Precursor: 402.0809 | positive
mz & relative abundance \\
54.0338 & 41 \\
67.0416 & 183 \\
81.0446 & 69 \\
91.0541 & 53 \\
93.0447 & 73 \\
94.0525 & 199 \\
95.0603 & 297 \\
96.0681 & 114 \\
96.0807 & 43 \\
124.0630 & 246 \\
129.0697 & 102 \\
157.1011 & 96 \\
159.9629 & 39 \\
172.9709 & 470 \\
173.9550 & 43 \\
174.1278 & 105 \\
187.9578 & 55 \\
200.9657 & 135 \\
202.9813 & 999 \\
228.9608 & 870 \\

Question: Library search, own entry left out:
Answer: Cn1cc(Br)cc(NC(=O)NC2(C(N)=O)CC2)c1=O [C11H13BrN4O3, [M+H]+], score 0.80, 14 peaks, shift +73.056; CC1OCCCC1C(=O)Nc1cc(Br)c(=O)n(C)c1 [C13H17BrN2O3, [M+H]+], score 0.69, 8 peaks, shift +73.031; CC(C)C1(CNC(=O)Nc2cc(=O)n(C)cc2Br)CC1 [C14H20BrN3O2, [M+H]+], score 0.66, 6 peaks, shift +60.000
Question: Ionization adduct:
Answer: [M+H]+
Question: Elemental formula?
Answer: C19H20BrN3O2
Question: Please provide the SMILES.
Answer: Cn1cc(Br)cc(NC(=O)N2CC3(CCC3)C2c2ccccc2)c1=O
Question: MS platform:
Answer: Orbitrap ID-X, MSn scans merged into one pseudo-MS2
Question: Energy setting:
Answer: merged NCE 15/20/40/60
